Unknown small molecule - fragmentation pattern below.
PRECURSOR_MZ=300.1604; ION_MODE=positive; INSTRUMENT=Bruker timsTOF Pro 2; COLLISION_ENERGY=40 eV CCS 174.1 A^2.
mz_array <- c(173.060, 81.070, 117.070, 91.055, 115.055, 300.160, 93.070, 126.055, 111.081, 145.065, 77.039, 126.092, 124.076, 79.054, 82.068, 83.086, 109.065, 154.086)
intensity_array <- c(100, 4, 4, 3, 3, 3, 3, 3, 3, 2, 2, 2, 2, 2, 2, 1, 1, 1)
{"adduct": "[M+H]+", "neutral_mass": "299.1521", "formula": "C18H21NO3", "smiles": "o1cc(C(=O)N2CCC3(CCOC3)C2)c2cc(C)c(C)cc12"}
